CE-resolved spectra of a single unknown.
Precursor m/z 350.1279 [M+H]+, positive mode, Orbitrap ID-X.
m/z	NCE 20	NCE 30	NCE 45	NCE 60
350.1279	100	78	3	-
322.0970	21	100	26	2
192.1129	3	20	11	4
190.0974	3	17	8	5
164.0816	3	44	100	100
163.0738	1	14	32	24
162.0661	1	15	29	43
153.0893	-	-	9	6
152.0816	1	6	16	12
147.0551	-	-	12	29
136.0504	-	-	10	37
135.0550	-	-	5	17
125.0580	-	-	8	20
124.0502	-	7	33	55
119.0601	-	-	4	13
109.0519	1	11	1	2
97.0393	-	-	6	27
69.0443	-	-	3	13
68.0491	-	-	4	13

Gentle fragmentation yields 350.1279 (C15H20N5O3S+) as the main ion, while stronger fragmentation makes 164.0816 (C8H10N3O+) the main ion.
Q: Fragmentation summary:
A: 322.0970 C13H16N5O3S+, 192.1129 C10H14N3O+, 190.0974 C10H12N3O+, 164.0816 C8H10N3O+, 163.0738 C8H9N3O+, 162.0661 C8H8N3O+, 152.0816 C7H10N3O+, 147.0551 C8H7N2O+
Q: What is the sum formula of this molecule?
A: C15H19N5O3S
Q: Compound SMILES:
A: C(C)Oc1nccnc1N1CCC(NS(=O)(=O)c2cccnc2)C1
Q: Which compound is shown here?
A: N-[1-(3-ETHOXYPYRAZIN-2-YL)PYRROLIDIN-3-YL]PYRIDINE-3-SULFONAMIDE
